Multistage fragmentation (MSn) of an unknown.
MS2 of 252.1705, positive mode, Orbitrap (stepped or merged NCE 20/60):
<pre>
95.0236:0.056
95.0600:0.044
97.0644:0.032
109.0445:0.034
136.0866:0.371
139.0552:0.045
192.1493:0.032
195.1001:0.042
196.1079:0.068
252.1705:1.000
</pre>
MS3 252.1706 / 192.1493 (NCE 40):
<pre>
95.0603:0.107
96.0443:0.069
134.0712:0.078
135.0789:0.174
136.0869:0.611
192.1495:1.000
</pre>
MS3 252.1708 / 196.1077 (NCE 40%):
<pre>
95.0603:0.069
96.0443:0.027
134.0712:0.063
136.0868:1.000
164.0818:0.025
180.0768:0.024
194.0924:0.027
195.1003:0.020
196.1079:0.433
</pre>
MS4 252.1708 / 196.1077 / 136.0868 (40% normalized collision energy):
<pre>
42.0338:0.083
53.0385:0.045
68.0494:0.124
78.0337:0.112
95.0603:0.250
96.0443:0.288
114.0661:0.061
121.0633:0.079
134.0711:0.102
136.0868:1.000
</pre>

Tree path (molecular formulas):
C13H22N3O2+, minus C2H4O2 gives C11H18N3+
C13H22N3O2+, minus C4H8 gives C9H14N3O2+, minus C2H4O2 gives C7H10N3+
Adduct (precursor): [M+H]+
Q: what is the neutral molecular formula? C13H21N3O2
Which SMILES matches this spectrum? COC(=O)C1CCn2c(nnc2CC(C)(C)C)C1
